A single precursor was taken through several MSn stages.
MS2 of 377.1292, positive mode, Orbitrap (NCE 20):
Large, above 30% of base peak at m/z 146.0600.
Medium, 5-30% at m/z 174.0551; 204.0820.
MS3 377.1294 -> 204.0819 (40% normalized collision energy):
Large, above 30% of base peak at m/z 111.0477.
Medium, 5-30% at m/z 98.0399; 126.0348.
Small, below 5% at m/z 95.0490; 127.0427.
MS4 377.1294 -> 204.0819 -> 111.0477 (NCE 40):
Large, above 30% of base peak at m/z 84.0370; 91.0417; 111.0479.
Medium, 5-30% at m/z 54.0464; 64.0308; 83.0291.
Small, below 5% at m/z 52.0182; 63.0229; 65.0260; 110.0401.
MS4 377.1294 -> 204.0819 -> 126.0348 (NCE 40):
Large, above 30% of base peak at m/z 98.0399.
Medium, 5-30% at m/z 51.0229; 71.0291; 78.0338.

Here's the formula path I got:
C22H18FN2O3+ -(C10H7NO2)-> C12H11FNO+ -(C6H5O)-> C6H6FN+
C22H18FN2O3+ -(C10H7NO2)-> C12H11FNO+ -(C6H6)-> C6H5FNO+
1. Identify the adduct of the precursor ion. [M+H]+
2. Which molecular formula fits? C22H17FN2O3
3. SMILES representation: c1(F)cccc(Oc2ccccc2)c1NC(=O)C1CC(=O)Nc2ccccc21
